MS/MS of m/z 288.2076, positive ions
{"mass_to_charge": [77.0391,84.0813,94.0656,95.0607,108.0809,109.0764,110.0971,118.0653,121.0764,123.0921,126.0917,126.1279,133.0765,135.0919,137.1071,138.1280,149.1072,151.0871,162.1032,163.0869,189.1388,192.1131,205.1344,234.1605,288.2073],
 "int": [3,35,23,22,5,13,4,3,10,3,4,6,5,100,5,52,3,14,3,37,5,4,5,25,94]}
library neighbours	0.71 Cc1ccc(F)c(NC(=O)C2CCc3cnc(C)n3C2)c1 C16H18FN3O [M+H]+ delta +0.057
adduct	[M+H]+
formula	C17H25N3O
groups	amide; imidazole
smiles	Cc1ncc2n1CC(C(=O)N(CC1CC1)CC1CC1)CC2
instrument	Bruker timsTOF Pro 2
collision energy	40 eV
ccs	173.3
